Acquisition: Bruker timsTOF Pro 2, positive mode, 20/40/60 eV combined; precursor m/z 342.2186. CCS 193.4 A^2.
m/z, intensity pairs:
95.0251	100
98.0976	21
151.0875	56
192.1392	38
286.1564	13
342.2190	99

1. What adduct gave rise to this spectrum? [M+H]+
2. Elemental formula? C20H27N3O2
3. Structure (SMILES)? c1(OCC2CCN(C(=O)c3cnn(C(C)(C)C)c3)CC2)ccccc1
